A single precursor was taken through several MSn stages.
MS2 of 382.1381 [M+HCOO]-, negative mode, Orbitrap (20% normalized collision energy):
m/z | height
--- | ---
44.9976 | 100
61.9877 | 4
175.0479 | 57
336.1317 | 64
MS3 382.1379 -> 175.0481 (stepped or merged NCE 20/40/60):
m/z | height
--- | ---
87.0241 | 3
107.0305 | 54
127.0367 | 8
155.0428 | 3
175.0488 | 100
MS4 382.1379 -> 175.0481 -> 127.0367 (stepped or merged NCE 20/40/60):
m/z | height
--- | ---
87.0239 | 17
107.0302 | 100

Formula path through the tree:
C18H19F3N3O3- -(C11H13NO3)-> C7H6F3N2- -(FHN2)-> C7H5F2-
Formula: C17H18F3N3O
Smiles: Cc1ccccc1C(=O)NCCn1nc(C(F)(F)F)cc1C1CC1
